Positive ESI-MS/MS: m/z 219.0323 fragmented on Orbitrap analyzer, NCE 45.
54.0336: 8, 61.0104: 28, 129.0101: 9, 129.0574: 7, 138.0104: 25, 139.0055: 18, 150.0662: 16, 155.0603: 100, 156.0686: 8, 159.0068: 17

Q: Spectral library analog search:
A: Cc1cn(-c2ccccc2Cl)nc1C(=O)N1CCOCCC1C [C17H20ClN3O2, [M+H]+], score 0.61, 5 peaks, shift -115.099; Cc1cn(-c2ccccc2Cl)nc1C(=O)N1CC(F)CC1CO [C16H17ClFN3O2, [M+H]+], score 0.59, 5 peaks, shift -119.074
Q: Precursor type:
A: [M+H-H2O]+
Q: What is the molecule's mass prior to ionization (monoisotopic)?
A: 236.0353
Q: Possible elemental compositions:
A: C11H9ClN2O2 (+1.4 ppm), C10H9N2O3P (+2.2 ppm), C8H10ClFN2O3 (-3.4 ppm), C8H13Cl2F3 (+4.0 ppm), C9H5FN4O3 (+4.3 ppm); 9 CHNOPSFCl formulas within 5 ppm
Q: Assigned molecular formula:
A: C11H9ClN2O2
Q: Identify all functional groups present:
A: carboxylic acid, benzene ring, pyrazole, aryl chloride
Q: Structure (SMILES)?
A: Cc1cn(-c2ccccc2Cl)nc1C(=O)O
